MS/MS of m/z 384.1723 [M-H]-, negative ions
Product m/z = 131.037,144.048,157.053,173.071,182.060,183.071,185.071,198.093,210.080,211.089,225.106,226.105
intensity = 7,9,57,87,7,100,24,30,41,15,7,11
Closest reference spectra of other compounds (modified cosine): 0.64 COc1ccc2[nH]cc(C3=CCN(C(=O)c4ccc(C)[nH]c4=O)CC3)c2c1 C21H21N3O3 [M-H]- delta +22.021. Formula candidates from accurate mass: C17H28F4NO2P (+0.5 ppm), C24H23N3O2 (+1.4 ppm), C16H27F4N3OS (-3.9 ppm); 76 CHNOPSFCl formulas within 10 ppm. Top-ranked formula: C24H23N3O2. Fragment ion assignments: 183.071 C12H9NO-; 173.071 C10H9N2O-; 157.053 C10H7NO-. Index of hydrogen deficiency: 15. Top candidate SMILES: COc1ccc2[nH]cc(C3=CCN(Cc4cc5ccccc5[nH]c4=O)CC3)c2c1. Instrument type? Bruker timsTOF Pro 2. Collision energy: 40 eV. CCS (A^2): 195.7.
